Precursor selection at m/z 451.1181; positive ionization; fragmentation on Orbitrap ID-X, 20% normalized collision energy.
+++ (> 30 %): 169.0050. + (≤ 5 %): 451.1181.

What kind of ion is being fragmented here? [M+H]+. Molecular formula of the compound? C22H24Cl2N2O4. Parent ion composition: C22H25Cl2N2O4+. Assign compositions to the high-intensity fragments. 169.0050 C8H6ClO2+. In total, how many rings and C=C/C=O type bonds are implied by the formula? 11. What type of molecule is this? Benzene and substituted derivatives / Benzoic acids and derivatives. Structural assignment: COc1ccc(Cl)cc1C(=O)N1CC(C)N(C(=O)c2cc(Cl)ccc2OC)CC1C.
